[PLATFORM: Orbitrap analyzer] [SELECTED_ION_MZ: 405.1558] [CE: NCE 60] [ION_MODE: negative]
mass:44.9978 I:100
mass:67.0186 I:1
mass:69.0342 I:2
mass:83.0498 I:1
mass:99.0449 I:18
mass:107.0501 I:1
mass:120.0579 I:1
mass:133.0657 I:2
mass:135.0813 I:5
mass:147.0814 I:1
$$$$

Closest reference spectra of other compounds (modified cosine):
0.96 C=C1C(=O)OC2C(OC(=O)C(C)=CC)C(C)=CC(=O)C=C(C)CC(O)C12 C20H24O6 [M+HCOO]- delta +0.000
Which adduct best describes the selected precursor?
[M+HCOO]-
Neutral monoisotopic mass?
360.1573
Anyone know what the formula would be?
C20H24O6
Compound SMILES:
C=C1C(=O)OC2CC(C)=CC(=O)C=C(C)C(OC(=O)C(C)=CC)C(O)C12
